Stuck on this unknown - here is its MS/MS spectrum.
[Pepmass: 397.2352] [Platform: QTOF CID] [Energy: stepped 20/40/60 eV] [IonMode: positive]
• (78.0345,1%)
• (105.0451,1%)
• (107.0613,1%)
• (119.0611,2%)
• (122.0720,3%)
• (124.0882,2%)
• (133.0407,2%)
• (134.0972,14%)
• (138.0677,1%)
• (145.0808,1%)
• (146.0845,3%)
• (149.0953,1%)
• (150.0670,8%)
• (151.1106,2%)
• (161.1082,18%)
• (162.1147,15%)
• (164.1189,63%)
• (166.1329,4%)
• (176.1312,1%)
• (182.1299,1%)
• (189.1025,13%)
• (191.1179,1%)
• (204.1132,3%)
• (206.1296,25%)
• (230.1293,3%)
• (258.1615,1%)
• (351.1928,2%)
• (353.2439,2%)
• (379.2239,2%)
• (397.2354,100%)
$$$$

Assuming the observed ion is [M+H]+, M is 397.2352 - 1.0073 = 396.2279 Da.
Accurate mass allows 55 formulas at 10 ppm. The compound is C21H28N6O2 (+1.4 ppm, 11 rings plus double bonds).
Fragments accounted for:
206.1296 C11H16N3O+, loss of C10H13N3O
189.1025 C11H13N2O+, loss of C10H16N4O
164.1189 C9H14N3+, loss of C12H15N3O2
162.1147 C10H14N2+, loss of C11H15N4O2
161.1082 C10H13N2+, loss of C11H16N4O2
Here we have N-[1-(1,3-dimethyl-1H-pyrazol-5-yl)-2-oxopiperidin-3-yl]-2-(3-methylpyrrolidin-1-yl)pyridine-4-carboxamide, C21H28N6O2, whose SMILES is Cc1cc(N2CCCC(NC(=O)c3ccnc(N4CCC(C)C4)c3)C2=O)n(C)n1.
